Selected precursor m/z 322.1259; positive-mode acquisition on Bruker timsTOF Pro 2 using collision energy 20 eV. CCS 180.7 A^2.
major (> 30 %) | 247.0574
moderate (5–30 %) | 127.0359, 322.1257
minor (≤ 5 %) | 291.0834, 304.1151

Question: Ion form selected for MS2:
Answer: [M+H]+
Question: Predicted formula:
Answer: C17H17F2NO3
Question: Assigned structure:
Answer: CN(CCO)C(=O)c1ccc(OCc2ccc(F)c(F)c2)cc1
Question: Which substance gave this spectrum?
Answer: 4-[(3,4-difluorophenyl)methoxy]-N-(2-hydroxyethyl)-N-methylbenzamide
